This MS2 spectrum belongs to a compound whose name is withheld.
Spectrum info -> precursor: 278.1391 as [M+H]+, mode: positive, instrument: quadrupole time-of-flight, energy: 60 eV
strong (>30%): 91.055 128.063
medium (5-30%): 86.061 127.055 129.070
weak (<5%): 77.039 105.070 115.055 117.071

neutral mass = 277.1314
formula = C15H19NO4
rdbe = 7
smiles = O=C(O)C1COCCN1C(=O)CCCc1ccccc1
